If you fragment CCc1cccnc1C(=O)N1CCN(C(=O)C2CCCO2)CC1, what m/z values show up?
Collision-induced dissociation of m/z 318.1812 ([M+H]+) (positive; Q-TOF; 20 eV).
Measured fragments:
220.1425 = 100 [C12H18N3O+], 102.0180 = 37, 151.1463 = 18, 203.1371 = 12
